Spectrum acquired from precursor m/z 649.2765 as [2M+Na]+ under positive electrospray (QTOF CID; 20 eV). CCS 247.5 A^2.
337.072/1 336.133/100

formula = C17H19N3O3
fragments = 336.133 C17H19N3NaO3+
rdbe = 10
